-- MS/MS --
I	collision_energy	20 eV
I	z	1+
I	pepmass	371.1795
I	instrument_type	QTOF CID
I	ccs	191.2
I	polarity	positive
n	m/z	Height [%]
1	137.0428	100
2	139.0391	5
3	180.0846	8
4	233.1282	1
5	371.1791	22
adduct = [M+H]+
candidate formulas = C21H26N2O2S (+2.0 ppm), C20H31ClO2S (-3.0 ppm), C15H28F2N2O4S (-4.2 ppm), C15H29Cl2FN4O (+5.3 ppm), C13H23ClN10O (-6.1 ppm); 76 CHNOPSFCl formulas within 10 ppm
formula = C21H26N2O2S
precursor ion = C21H27N2O2S+
smiles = C1Cc2cc(OC)ccc2N(C(=O)CN(C)Cc2ccc(SC)cc2)C1
